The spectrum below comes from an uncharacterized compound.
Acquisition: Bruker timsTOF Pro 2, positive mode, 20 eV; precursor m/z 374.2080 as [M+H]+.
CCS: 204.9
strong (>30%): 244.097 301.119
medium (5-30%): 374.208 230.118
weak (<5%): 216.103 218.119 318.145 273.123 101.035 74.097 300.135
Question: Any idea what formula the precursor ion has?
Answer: C20H28N3O4+
Question: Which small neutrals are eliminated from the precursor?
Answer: C4H8 (butene) to 318.145
Question: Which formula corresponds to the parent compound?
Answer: C20H27N3O4
Question: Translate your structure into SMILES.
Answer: CCOc1cc2c(c3[nH]c(C(=O)NCC(=O)NC(C)(C)C)cc13)OC(C)C2
